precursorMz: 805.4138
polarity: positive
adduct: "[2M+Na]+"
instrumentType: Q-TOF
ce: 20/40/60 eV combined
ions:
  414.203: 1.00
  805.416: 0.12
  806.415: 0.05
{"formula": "C21H25N7O"}
